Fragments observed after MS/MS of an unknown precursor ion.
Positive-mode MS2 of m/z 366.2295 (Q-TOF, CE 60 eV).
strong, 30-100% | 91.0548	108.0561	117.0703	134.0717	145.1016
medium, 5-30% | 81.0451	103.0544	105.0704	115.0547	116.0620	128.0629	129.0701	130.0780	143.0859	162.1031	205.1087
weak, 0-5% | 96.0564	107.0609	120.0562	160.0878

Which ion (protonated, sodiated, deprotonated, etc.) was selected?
[M+H]+
Composition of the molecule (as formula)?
C21H27N5O
In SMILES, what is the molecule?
CC1CCC(NC(=O)NC2CCN(c3cccnn3)CC2)c2ccccc21
